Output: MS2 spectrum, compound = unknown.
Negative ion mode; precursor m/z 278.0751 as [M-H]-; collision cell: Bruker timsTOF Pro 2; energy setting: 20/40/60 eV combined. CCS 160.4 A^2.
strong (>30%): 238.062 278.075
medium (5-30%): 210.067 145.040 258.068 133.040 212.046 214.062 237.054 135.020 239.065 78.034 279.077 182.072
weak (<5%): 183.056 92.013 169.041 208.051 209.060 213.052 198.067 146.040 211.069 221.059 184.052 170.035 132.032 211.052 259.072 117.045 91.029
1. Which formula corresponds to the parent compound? C13H11F2N3O2
2. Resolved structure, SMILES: O=C(Nc1cccc(OCC(F)F)n1)c1ccncc1
3. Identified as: N-[6-(2,2-difluoroethoxy)pyridin-2-yl]pyridine-4-carboxamide
